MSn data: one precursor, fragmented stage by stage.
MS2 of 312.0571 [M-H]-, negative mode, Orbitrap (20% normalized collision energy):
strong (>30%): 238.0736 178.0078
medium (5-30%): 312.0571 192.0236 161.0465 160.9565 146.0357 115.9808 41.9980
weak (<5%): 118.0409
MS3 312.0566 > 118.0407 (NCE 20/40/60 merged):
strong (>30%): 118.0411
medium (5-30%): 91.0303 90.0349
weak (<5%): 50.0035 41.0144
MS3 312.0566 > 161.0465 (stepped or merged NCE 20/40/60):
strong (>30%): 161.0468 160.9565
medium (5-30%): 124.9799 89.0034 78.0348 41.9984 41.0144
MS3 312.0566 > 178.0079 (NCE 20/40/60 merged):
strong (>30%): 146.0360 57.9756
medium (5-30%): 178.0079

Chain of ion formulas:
C14H10N5O2S- -(C8H6N2O2S)-> C6H4N3-
C14H10N5O2S- -(C7H6N2O)-> C7H4N3OS-
Elemental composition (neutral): C14H11N5O2S
SMILES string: n1ccccc1NC(=O)CSc1nnc(-c2cccnc2)o1
Name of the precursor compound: N-(2-pyridinyl)-2-[[5-(3-pyridinyl)-1,3,4-oxadiazol-2-yl]thio]acetamide
